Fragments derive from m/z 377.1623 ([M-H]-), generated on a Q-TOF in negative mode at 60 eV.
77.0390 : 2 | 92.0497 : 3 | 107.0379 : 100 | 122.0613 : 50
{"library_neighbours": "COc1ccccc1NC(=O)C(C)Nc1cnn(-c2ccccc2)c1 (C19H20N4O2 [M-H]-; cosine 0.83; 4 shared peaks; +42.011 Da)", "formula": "C21H22N4O3", "fragments": "122.0613 C7H8NO-", "rdbe": "13", "smiles": "COc1cccc(NC(=O)CN(Cc2nc(C3CC3)no2)c2ccccc2)c1"}
